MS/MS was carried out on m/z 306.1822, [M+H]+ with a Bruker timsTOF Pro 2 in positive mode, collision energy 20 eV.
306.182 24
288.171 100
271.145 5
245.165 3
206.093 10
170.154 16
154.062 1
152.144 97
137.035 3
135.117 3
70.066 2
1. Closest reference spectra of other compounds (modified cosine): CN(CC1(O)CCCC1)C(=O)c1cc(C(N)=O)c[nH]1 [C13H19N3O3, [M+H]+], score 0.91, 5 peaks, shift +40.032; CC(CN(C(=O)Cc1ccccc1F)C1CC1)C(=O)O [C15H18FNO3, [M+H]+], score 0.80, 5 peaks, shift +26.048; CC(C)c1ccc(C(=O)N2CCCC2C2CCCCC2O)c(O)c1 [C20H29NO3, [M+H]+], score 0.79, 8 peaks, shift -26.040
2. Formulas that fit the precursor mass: C13H24FN3O4 (-0.5 ppm), C14H28NO4P (-2.2 ppm), C16H23N3O3 (+3.2 ppm), C11H24ClN7O (+6.0 ppm), C9H20FN9O2 (+8.3 ppm); 17 CHNOPSFCl formulas within 10 ppm
3. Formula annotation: C16H23N3O3
4. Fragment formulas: 288.171 C16H22N3O2+, 170.154 C10H20NO+, 152.144 C10H18N+
5. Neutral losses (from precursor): H2O (water) to 288.171
6. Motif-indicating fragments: 70.066 = pyrrolinium (proline/pyrrolidine immonium)
7. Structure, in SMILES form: NC(=O)c1c[nH]c(C(=O)N2CCCC2C2CCCCC2O)c1
